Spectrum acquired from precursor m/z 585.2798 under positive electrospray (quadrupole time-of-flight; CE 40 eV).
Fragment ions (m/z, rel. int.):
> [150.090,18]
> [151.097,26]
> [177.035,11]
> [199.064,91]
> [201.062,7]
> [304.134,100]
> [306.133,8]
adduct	[2M+Na]+
neutral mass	281.1449
formula	C15H23NO2S
precursor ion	C30H46N2NaO4S2+
fragments	304.134 C15H23NNaO2S+; 199.064 C7H14NNaO2S+; 150.090 C7H13NNaO+
smiles	Cc1cccc(CS(=O)C(C)C(=O)NC(C)(C)C)c1
